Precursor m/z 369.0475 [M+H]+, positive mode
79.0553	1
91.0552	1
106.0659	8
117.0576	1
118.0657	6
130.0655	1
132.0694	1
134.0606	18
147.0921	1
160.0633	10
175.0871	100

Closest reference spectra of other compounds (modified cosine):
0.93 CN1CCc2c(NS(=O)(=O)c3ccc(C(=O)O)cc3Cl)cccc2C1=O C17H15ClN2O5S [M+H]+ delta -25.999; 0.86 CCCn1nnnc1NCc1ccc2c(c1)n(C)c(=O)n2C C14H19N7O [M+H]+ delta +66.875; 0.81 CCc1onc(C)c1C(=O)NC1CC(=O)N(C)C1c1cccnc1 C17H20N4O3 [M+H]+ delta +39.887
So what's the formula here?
C16H14ClFN2O3S
Elucidated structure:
CN1CCc2c(NS(=O)(=O)c3cc(F)ccc3Cl)cccc2C1=O
Instrument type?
Bruker timsTOF Pro 2
CE:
60 eV
CCS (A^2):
178.6
